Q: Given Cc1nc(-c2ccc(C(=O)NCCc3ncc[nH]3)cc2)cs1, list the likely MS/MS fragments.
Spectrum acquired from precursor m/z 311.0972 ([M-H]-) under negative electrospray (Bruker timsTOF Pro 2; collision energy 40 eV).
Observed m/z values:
INTENSE:
81.0457 [C4H5N2-]; 93.0463 [C5H5N2-]; 136.0507 [C6H6N3O-]; 158.0070 [C9H4NS-]; 217.0439 [C11H9N2OS-]; 270.0713; 311.0965 [C16H15N4OS-]
MODERATE:
174.0366
Ion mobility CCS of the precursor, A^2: 183.6
